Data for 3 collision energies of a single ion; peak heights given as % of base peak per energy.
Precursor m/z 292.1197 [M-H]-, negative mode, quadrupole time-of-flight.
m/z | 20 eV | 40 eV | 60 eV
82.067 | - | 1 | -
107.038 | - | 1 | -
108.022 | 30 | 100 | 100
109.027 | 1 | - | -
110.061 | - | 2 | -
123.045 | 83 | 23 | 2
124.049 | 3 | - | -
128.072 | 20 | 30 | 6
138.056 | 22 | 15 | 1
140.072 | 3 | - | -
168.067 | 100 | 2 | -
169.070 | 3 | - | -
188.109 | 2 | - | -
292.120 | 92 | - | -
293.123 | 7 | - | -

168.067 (C8H10NO3-) rules the low-energy spectrum, and 108.022 (C6H4O2-) rules the high-energy one.
formula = C15H19NO5
smiles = C(=O)(COc1ccccc1OC)NC1(C(=O)O)CCCC1
